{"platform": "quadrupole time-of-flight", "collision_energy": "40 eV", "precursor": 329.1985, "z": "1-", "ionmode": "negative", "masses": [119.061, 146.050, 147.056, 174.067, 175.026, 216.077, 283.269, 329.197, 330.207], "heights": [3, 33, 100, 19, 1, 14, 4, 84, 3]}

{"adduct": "[M-H]-", "formula": "C18H26N4O2", "fragments": "216.077 C11H10N3O2-, 174.067 C9H8N3O-, 147.056 C8H7N2O-, 119.061 C7H7N2-", "smiles": "C1CC(C)CCN1CC(C)NC(=O)Cc1ccc2[nH]c(=O)[nH]c2c1"}
